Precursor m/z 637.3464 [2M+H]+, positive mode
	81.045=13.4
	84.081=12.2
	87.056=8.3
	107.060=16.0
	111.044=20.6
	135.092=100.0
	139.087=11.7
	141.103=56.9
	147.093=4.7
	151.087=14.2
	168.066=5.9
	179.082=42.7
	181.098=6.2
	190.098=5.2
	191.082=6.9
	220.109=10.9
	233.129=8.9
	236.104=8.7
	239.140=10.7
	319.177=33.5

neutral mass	318.1692
formula	C16H22N4O3
precursor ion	C32H45N8O6+
fragments	319.177 C16H23N4O3+; 179.082 C9H11N2O2+; 141.103 C7H13N2O+; 135.092 C8H11N2+; 111.044 C6H7O2+
groups	amide; lactam; pyrazole
smiles	O=C1CN(C(=O)C2CCCOC2c2cn[nH]c2)CN1CC1CC1
name	3-(cyclopropylmethyl)-1-[(2R,3R)-2-(1H-pyrazol-4-yl)oxane-3-carbonyl]imidazolidin-4-one
instrument	Bruker timsTOF Pro 2
collision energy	60 eV
ccs	249.3
